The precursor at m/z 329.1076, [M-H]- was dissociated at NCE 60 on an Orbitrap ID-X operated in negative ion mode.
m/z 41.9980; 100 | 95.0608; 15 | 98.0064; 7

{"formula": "C16H18N4O2S", "precursor_ion": "C16H17N4O2S-", "fragments": "98.0064 C4H4NS-; 95.0608 C5H7N2-; 41.9980 CNO-", "smiles": "Cc1cc(C)n(C(CNC(=O)Nc2cccs2)c2ccco2)n1"}
